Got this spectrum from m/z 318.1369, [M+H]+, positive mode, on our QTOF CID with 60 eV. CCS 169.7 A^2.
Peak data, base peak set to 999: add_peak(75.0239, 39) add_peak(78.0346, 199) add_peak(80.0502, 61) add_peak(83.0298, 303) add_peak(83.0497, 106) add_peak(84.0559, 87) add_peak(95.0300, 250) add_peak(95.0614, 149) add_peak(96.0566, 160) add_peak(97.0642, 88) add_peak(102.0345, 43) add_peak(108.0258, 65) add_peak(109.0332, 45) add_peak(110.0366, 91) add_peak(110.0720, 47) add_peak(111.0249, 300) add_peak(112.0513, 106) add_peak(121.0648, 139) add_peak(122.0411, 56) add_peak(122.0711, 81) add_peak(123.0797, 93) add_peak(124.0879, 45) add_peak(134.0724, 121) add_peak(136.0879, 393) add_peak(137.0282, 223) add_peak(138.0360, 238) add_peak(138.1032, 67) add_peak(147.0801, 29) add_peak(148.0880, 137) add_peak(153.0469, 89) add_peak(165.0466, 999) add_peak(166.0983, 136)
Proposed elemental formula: C15H16FN5O2. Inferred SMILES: Cc1nnc(C2OCCC2CNc2nc3cccc(F)c3o2)[nH]1.
